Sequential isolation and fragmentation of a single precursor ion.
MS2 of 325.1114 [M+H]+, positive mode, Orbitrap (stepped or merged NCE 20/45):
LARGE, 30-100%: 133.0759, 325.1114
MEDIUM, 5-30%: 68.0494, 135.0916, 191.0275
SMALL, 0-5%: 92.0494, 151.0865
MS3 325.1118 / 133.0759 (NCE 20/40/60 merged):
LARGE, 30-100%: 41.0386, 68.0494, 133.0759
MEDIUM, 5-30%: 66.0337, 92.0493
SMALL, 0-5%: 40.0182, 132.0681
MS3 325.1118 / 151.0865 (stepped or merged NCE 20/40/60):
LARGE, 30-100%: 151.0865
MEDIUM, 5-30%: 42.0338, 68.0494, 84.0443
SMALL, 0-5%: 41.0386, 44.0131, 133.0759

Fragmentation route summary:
C17H17N4OS+, minus C9H8N2OS gives C8H9N2+
From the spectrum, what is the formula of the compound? C17H16N4OS
Please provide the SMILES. Cc1cc(C(=O)Nc2nc3c(C)cccc3s2)nc(C2CC2)n1
Proper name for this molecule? 2-cyclopropyl-6-methyl-N-(4-methyl-1,3-benzothiazol-2-yl)pyrimidine-4-carboxamide
